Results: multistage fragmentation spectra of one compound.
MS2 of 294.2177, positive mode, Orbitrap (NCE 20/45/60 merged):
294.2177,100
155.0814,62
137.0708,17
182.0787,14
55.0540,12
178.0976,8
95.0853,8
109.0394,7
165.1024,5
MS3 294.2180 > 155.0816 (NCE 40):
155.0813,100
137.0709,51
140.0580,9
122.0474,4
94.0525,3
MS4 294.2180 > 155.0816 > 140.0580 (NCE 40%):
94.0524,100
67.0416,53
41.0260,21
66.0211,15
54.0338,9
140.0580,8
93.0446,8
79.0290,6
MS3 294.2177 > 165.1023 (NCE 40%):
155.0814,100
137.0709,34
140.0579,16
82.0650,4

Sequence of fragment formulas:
C16H28N3O2+ -(C7H15NO)-> C9H13N2O+
adduct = [M+H]+
formula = C16H27N3O2
smiles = CCn1nc(C(C)C)cc1C(=O)NC1CCOC(C)(C)C1
